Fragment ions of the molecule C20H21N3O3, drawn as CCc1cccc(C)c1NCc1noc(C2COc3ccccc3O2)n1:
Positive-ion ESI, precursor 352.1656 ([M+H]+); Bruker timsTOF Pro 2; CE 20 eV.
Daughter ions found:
133.089 7 C9H11N+
135.045 2 C8H7O2+
146.097 4 C10H12N+
148.113 100 C10H14N+
173.108 16
190.135 4 C11H16N3+
215.106 2
244.145 4 C14H18N3O+
323.128 34 C18H17N3O3+
337.144 5 C19H19N3O3+
352.167 18 C20H22N3O3+
